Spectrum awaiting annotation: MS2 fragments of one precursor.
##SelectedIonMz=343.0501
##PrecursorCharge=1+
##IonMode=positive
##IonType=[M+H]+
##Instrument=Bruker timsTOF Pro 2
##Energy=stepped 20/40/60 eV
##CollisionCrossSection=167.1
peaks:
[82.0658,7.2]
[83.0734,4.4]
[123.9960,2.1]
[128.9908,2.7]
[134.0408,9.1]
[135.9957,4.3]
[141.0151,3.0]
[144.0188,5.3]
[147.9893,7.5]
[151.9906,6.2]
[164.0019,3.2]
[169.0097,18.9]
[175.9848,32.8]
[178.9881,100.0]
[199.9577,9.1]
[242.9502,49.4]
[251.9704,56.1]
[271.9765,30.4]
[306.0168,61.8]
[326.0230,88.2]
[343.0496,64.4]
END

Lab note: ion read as [M+H]+, so M = 343.0501 - 1.0073 = 342.0428 Da.
Accurate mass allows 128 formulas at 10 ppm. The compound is C12H14ClF3N2O2S (+3.4 ppm, 5 rings plus double bonds).
Consistent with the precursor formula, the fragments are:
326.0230 C12H12ClF3NO2S+, loss of ammonia (H3N)
306.0168 C12H11ClF2NO2S+, loss of FH4N
271.9765 C8H6ClF3NO2S+, loss of C4H9N
251.9704 C8H5ClF2NO2S+, loss of C4H10FN
242.9502 C7H3ClF3O2S+, loss of C5H12N2
199.9577 C7H3ClNO2S+, loss of C5H12F3N
82.0658 C5H8N+, loss of C7H7ClF3NO2S
Substructures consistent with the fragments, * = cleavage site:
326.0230 *C1CCN(S(=O)(=O)c2c(Cl)cccc2C(F)(F)F)CC1
242.9502 *S(=O)(=O)c1c(Cl)cccc1C(F)(F)F
82.0658 *C1CCN(*)CC1
Final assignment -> 1-[2-chloro-6-(trifluoromethyl)benzenesulfonyl]piperidin-4-amine, C12H14ClF3N2O2S, NC1CCN(S(=O)(=O)c2c(Cl)cccc2C(F)(F)F)CC1
